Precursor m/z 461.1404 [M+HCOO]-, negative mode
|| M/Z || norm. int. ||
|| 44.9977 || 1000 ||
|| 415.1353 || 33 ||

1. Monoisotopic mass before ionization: 416.1431
2. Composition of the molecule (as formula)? C19H21FN6O2S
3. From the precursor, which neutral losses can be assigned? CH2O2 (formic acid from the adduct) to 415.1353
4. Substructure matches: tertiary amine, sulfonamide, benzene ring, piperazine, aryl fluoride
5. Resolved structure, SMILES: O=S(=O)(Cc1ccccc1)N1CCN(Cc2nnnn2-c2cccc(F)c2)CC1
6. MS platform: Orbitrap ID-X
7. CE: NCE 15%
